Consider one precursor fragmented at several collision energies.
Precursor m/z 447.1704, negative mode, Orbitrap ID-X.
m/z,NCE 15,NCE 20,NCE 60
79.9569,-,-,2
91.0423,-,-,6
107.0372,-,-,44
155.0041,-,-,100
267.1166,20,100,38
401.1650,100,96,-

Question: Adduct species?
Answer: [M+HCOO]-
Question: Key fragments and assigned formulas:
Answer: 401.1650 C20H25N4O3S-; 267.1166 C13H19N2O2S-
Question: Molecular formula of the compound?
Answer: C20H26N4O3S
Question: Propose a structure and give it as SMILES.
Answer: CC1CC(C)CN(S(=O)(=O)c2ccc(NC(=O)NCc3cccnc3)cc2)C1
